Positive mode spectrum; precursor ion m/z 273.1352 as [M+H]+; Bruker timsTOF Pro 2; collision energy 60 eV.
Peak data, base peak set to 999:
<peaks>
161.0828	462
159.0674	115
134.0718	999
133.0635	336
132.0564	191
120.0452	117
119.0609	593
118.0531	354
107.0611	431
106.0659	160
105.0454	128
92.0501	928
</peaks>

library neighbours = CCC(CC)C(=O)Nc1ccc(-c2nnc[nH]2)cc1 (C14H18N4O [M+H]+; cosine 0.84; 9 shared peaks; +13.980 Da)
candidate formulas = C6H18ClFN8O (+1.1 ppm), C14H16N4O2 (+2.2 ppm), C11H22F2O3S (+7.9 ppm); 19 CHNOPSFCl formulas within 10 ppm
formula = C14H16N4O2
fragments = 161.0828 C8H9N4+, 159.0674 C8H7N4+, 120.0452 C7H6NO+, 106.0659 C7H8N+, 92.0501 C6H6N+
smiles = O=C(Nc1ccc(-c2nnc[nH]2)cc1)C1CCOCC1
